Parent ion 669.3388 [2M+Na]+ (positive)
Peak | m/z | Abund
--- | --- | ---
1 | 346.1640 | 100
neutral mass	323.1746
formula	C18H21N5O
fragments	346.1640 C18H21N5NaO+
instrument	Bruker timsTOF Pro 2
collision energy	20 eV
ccs	267.0
